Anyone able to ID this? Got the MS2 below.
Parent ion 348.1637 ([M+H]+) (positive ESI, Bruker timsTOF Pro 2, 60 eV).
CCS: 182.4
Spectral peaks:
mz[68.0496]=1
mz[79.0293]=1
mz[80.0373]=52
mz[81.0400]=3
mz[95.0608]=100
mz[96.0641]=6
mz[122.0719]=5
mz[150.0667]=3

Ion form [M+H]+; neutral M computed as 348.1637 - 1.0073 = 347.1564.
The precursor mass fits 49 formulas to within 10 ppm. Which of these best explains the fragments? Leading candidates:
C14H20F3N5O2 -1.4 ppm, 97%
C17H19F2N5O +1.9 ppm, 97%
C15H24F2N3O2P -2.9 ppm, 97%
C16H24ClF2N3O -3.4 ppm, 97%
Product-ion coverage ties C17H19F2N5O with C14H20F3N5O2; formula assigned as C17H19F2N5O (+1.9 ppm, RDBE 10).
Going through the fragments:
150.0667 C7H8N3O+, loss of C10H12F2N2
95.0608 C5H7N2+, loss of C12H13F2N3O
80.0373 C4H4N2+, loss of C13H16F2N3O
Proposed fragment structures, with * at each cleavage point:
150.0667 *C(=O)c1cnc(N(C)C)cn1
80.0373 *c1cnc(*)cn1
Record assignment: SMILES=N(C)(C)c1cnc(C(=O)N2CCN(c3cccc(F)c3F)CC2)cn1; formula=C17H19F2N5O
